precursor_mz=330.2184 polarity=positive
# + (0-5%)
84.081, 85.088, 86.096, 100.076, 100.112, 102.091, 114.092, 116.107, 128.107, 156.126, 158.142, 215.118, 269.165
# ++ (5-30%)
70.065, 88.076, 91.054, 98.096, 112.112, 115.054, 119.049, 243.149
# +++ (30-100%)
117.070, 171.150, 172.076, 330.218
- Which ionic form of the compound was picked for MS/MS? [M+H]+
- From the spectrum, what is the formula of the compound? C19H27N3O2
- Give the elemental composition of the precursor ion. C19H28N3O2+
- Assign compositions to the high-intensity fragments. 172.076 C11H10NO+; 171.150 C9H19N2O+; 112.112 C7H14N+; 91.054 C7H7+; 88.076 C4H10NO+
- Structural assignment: Cc1ccccc1-c1cnc(CN2CCN(CCO)C(C)(C)C2)o1
- Instrument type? Bruker timsTOF Pro 2
- Collision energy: 20/40/60 eV combined
- CCS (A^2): 187.3
